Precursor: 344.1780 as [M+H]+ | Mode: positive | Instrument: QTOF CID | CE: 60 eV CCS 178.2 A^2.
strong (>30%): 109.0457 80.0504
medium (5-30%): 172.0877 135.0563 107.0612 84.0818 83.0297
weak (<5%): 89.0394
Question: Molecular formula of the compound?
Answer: C19H22FN3O2
Question: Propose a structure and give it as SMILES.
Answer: O=C(c1c[nH]nc1C1CC1)N1CCCC(OCc2ccccc2F)C1
